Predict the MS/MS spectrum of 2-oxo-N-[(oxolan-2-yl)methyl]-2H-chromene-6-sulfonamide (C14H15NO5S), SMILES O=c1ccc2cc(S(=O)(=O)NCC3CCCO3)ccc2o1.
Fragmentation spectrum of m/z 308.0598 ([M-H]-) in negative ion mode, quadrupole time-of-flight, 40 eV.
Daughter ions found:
**w [up to 5%]** 104.0256 108.0041 132.0211
**m [5 to 30%]** 63.9625 64.9703 117.0352 133.0292 161.0251 164.0378 224.0023
**s [over 30%]** 145.0294 160.0408 163.9940 191.9886 208.9919 308.0597
CCS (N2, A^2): 171.3
